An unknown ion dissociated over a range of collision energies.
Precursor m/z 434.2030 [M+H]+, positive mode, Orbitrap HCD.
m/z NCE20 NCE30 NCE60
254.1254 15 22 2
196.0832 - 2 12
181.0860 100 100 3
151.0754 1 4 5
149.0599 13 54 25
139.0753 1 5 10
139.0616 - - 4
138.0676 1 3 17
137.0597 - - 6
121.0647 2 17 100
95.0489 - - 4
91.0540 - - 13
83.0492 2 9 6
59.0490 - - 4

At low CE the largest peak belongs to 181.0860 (C10H13O3+); by high CE, 121.0647 (C8H9O+) is largest.
Question: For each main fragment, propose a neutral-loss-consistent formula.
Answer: 254.1254 C10H16N5O3+, 196.0832 C7H10N5O2+, 181.0860 C10H13O3+, 149.0599 C9H9O2+, 139.0753 C8H11O2+, 138.0676 C8H10O2+, 121.0647 C8H9O+, 91.0540 C7H7+
Question: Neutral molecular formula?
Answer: C20H27N5O6
Question: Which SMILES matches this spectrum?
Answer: COCCn1c(NC(CO)c2ccc(OC)c(OC)c2)nc2c1c(=O)n(C)c(=O)n2C
Question: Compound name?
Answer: Sdz mks 492
